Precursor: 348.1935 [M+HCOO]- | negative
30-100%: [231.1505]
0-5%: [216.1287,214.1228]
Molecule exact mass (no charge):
303.1947
Composition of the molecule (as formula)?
C17H25N3O2
Major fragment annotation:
231.1505 C14H19N2O-
Compute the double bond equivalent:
7
Proposed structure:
CCNC(=O)NC1(C(=O)NC(C)c2ccccc2)CCCC1
Instrument:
Bruker timsTOF Pro 2
Collision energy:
40 eV
CCS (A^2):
183.4
